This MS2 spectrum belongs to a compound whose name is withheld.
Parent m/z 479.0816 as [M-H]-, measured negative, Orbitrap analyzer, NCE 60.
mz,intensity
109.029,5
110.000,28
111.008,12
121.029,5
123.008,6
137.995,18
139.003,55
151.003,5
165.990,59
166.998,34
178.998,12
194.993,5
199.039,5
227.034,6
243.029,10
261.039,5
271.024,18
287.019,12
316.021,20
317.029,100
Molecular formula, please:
C21H20O13
npclassifier:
Shikimates and Phenylpropanoids > Flavonoids > Flavonols
Compound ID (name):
Quercetagitrin
Annotated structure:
O=c1c(O)c(-c2ccc(O)c(O)c2)oc2cc(OC3OC(CO)C(O)C(O)C3O)c(O)c(O)c12
